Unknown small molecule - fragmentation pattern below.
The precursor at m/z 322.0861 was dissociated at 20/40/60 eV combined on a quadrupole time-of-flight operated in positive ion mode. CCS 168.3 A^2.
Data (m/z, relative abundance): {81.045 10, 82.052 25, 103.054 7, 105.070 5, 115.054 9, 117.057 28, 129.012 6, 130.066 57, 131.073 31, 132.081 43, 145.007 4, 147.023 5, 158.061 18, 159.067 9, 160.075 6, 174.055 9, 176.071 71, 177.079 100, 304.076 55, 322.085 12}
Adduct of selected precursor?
[M+H]+
Candidate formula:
C14H15N3O4S
Structure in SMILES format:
c12cccc(C(=O)O)c1CCCN2S(=O)(=O)c1cnn(C)c1
